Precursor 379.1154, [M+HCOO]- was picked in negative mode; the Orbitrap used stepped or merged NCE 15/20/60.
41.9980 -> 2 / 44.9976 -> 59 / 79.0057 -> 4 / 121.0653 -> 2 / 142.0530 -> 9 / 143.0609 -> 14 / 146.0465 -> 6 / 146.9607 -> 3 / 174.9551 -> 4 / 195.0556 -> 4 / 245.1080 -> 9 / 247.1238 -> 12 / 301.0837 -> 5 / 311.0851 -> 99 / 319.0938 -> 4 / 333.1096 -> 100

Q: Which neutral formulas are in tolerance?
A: C15H24FO3PS (+1.2 ppm), C17H14N6O2 (-1.9 ppm), C12H14F4N6O (+2.0 ppm), C19H17F3O2 (-2.6 ppm); 39 CHNOPSFCl formulas within 5 ppm
Q: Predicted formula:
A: C17H14N6O2
Q: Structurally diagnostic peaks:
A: 41.9980 = cyanate
Q: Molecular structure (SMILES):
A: COc1ccc2nnc(CNC(=O)c3ccc4ncccc4c3)n2n1
